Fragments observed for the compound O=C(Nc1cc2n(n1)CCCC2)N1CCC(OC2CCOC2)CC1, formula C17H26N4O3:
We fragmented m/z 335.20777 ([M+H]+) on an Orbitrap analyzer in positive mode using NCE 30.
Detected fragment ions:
m/z (Th) | intensity
164.08157 | 1000
84.08041 | 476
172.13300 | 350
335.20773 | 295
71.04881 | 125
128.07024 | 117
91.05389 | 53
198.11206 | 44
100.07519 | 30
168.08006 | 24
56.04940 | 24
